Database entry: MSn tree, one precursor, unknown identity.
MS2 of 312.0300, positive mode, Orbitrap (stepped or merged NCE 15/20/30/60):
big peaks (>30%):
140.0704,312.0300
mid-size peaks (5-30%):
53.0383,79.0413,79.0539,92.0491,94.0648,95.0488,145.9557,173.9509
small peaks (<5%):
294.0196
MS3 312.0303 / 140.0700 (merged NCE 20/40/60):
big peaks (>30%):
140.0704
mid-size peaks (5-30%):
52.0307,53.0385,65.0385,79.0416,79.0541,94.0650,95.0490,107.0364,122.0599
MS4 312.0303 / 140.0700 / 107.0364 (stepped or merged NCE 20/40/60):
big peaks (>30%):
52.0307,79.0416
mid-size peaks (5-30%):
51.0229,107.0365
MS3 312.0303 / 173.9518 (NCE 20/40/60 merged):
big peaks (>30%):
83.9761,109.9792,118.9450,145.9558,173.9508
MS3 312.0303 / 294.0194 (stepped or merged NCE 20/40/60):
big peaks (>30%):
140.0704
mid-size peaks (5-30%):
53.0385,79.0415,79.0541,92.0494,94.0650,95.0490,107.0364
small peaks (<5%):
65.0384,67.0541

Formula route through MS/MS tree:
C13H12Cl2N3O2+, minus C7H10N2O gives C6H2Cl2NO+
C13H12Cl2N3O2+, minus H2O gives C13H10Cl2N3O+
What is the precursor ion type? [M+H]+
Molecular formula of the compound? C13H11Cl2N3O2
Connectivity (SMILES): COc1cccc(CNC(=O)c2c(Cl)cncc2Cl)n1
